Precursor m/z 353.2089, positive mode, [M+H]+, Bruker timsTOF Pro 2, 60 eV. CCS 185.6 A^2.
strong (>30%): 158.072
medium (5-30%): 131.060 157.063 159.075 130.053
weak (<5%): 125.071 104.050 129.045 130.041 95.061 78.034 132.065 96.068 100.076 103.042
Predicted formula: C19H24N6O. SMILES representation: CCN1CCOC(CNc2ccnc3ccncc23)C1c1ccnn1C.
